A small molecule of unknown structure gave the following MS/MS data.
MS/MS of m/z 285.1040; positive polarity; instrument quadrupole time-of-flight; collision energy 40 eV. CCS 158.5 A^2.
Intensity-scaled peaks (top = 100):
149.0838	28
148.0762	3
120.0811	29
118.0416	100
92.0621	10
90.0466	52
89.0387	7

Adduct [M+H]+ -> M = 285.1040 - 1.0073 = 284.0967 Da
Formula: C16H13FN2O2, +2.2 ppm, RDBE 11 (one of 31 candidates at 10 ppm).
Fragment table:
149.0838 C9H11NO+, loss of C7H3FNO
148.0762 C9H10NO+, loss of C7H4FNO
120.0811 C8H10N+, loss of C8H4FNO2
118.0416 C8H6O+, loss of C8H8FN2O
92.0621 C7H8+, loss of C9H6FN2O2
90.0466 C7H6+, loss of C9H8FN2O2
89.0387 C7H5+, loss of C9H9FN2O2
Substructures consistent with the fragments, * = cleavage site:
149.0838 *Cc1ccc(C(=O)NC)cc1
148.0762 *Cc1ccc(C(=O)NC)cc1
118.0416 *Cc1ccc(C(*)=O)cc1
92.0621 *Cc1ccc(*)cc1
The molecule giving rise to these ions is CNC(=O)c1ccc(COc2cccc(F)c2C#N)cc1 (C16H13FN2O2).
